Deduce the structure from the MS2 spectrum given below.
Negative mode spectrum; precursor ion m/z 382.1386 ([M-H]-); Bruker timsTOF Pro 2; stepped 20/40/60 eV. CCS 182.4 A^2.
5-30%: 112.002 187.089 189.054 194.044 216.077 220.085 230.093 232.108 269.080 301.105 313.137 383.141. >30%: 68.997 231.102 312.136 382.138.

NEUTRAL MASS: 383.1457
PRECURSOR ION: C18H19F3N3O3-
FRAGMENTS: 312.136 C17H18N3O3-, 232.108 C12H14N3O2-, 230.093 C12H12N3O2-, 220.085 C11H12N2O3-, 194.044 C7H7F3NO2-, 112.002 C2HF3NO-, 68.997 CF3-
FORMULA: C18H20F3N3O3
RDBE: 9
GROUPS: amide; pyridine; furan; trifluoromethyl
SMILES: CC(C)C(NC(=O)C(F)(F)F)C(=O)N(Cc1cccnc1)Cc1ccco1
NAME: (2S)-N-[(furan-2-yl)methyl]-3-methyl-N-[(pyridin-3-yl)methyl]-2-(2,2,2-trifluoroacetamido)butanamide
